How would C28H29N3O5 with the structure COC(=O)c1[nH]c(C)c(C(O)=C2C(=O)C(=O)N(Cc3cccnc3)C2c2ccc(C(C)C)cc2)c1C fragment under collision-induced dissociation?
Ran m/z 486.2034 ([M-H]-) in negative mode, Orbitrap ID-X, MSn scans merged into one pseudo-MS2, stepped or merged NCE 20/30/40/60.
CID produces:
ions = [(92.0502, 3, "C6H6N-"), (93.0581, 23, "C6H7N-"), (110.0607, 3, "C6H8NO-"), (120.0450, 8, "C7H6NO-"), (137.0476, 21, "C7H7NO2-"), (152.0709, 100, "C8H10NO2-"), (249.1145, 4), (264.1379, 4, "C18H18NO-"), (292.1328, 4, "C19H18NO2-"), (299.0812, 7, "C19H11N2O2-"), (301.0966, 6, "C19H13N2O2-"), (315.1124, 13, "C20H15N2O2-"), (316.1200, 20), (408.1698, 4, "C26H22N3O2-"), (454.1752, 14, "C27H24N3O4-")]
